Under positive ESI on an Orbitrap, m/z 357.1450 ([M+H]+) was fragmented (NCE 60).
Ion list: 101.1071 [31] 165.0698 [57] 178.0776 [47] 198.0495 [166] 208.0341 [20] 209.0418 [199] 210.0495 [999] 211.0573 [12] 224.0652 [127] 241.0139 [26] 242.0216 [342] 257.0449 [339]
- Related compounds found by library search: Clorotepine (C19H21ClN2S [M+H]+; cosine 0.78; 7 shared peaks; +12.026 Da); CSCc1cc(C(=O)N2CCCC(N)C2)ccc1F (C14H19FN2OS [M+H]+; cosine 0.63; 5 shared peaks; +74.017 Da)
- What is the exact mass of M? 356.1381
- Candidate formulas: C10H22F2N8S2 (+0.1 ppm), C20H24N2S2 (-1.0 ppm), C15H27F2O3PS (-2.6 ppm), C11H24N4O7S (+3.2 ppm), C14H21ClN6O3 (+3.8 ppm); 33 CHNOPSFCl formulas within 5 ppm
- Formula: C20H24N2S2
- Can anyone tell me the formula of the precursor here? C20H25N2S2+
- Precursor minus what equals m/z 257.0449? C5H12N2
- Class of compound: Organoheterocyclic compounds > Benzothiepins > Dibenzothiepins
- Candidate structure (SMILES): CSc1ccc2c(c1)C(N1CCN(C)CC1)Cc1ccccc1S2
- Any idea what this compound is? methiothepin
